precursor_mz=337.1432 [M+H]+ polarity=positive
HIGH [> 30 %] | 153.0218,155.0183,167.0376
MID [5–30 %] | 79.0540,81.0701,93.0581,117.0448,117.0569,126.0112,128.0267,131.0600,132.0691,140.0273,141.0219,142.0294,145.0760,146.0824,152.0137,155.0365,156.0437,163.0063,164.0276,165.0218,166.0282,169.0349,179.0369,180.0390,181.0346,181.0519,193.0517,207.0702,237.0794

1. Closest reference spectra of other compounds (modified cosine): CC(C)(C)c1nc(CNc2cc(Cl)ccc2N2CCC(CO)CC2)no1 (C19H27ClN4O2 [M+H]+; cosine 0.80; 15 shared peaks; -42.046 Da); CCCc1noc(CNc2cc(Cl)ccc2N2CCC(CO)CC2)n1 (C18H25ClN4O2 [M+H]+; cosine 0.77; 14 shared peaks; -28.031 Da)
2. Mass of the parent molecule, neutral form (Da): 336.1353
3. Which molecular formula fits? C16H21ClN4O2
4. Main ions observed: 167.0376 C8H8ClN2+; 153.0218 C7H6ClN2+; 141.0219 C6H6ClN2+
5. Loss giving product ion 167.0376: C8H14N2O2
6. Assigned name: [1-(4-chloro-2-{[(5-methyl-1,2,4-oxadiazol-3-yl)methyl]amino}phenyl)piperidin-4-yl]methanol
7. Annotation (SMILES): c1(N2CCC(CO)CC2)ccc(Cl)cc1NCc1noc(C)n1
8. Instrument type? Bruker timsTOF Pro 2
9. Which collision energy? 60 eV
10. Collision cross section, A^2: 177.3
